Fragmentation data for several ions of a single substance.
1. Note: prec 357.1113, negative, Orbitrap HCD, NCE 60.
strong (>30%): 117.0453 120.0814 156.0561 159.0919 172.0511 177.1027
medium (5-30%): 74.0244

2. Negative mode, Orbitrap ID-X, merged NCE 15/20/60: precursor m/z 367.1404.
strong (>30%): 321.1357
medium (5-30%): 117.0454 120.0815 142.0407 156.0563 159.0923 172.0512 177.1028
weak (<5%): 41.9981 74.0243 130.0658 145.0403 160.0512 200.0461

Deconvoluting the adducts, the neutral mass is 322.1419 from 357.1113 as [M+Cl]-, 322.1422 from 367.1404 as [M+HCOO]-.
- Anyone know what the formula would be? C18H18N4O2
- Label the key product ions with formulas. from the [M+HCOO]- precursor, 321.1357 C18H17N4O2-, 177.1028 C10H13N2O-, 159.0923 C10H11N2-, 120.0815 C8H10N-, 117.0454 C7H5N2-
- Which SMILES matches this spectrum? Cc1cccc(C)c1NC(=O)CNC(=O)c1ccc2[nH]ncc2c1
